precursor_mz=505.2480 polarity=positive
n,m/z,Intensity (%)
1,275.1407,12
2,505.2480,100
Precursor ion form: [M+H]+. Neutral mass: 504.2406. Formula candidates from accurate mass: C25H36N4O5S (+0.2 ppm), C21H43F2N2O3PS2 (-2.7 ppm), C18H33FN10O4S (+3.2 ppm), C16H35F2N8O6P (+4.4 ppm), C23H39ClFN4O3P (-5.0 ppm); 125 CHNOPSFCl formulas within 5 ppm. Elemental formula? C25H36N4O5S. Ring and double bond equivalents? 10. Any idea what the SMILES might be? CC(C)n1c(=O)c(C(=O)NC2CC3CCC(C2)N3CC(O)CN(C)S(C)(=O)=O)cc2ccccc21. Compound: Velusetrag. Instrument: Orbitrap ID-X. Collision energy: NCE 20.
